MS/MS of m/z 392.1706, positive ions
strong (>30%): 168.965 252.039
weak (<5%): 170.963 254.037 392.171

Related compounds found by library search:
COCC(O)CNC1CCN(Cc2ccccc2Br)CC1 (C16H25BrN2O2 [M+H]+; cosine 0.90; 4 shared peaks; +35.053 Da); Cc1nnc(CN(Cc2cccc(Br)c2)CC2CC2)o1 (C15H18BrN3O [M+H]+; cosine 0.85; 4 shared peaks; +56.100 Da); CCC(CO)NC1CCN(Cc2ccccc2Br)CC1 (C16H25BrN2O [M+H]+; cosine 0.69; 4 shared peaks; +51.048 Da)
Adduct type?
[M+H]+
What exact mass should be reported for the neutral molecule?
391.1623
Which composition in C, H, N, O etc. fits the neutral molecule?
C20H30BrN3
Rings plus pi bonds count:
7
Deduced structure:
NC1CC2CCCC(C1)N2C1CCN(Cc2ccccc2Br)CC1
Which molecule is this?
9-{1-[(2-bromophenyl)methyl]piperidin-4-yl}-9-azabicyclo[3.3.1]nonan-3-amine
Instrument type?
Bruker timsTOF Pro 2
Energy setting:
40 eV
CCS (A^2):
176.6
